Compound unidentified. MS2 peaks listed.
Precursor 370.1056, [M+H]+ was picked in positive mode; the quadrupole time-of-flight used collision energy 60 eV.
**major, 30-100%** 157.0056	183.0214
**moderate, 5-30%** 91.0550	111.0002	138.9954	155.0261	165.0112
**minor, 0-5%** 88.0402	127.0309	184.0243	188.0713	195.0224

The [M+H]+ assignment implies a neutral mass of 370.1056 - 1.0073 = 369.0983 Da.
Taking C17H20ClNO6 from the 123 candidates at 10 ppm (+1.1 ppm error, RDBE 8).
Key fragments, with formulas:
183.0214 C9H8ClO2+, loss of C8H13NO4
165.0112 C9H6ClO+, loss of C8H15NO5
157.0056 C7H6ClO2+, loss of C10H15NO4
155.0261 C8H8ClO+, loss of C9H13NO5
138.9954 C7H4ClO+, loss of C10H17NO5
111.0002 C6H4Cl+, loss of C11H17NO6
91.0550 C7H7+, loss of C10H14ClNO6; benzyl/tropylium
Rough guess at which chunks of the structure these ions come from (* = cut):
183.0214 *Cc1cc(Cl)c2c(c1)OCCO2
With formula C17H20ClNO6, the structure that explains the spectrum is O=C(O)CN(C(=O)Cc1cc(Cl)c2c(c1)OCCO2)C1CCOCC1.
